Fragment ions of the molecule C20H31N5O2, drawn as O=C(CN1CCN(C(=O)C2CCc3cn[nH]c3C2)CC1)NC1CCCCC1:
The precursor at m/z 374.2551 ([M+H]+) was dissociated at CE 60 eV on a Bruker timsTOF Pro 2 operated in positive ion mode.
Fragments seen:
70.065 8
77.038 6
80.049 3
81.044 4
81.057 3
84.068 3
94.065 22
97.076 3
99.092 55
101.107 2
104.049 4
119.061 6
121.076 100
CCS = 193.9
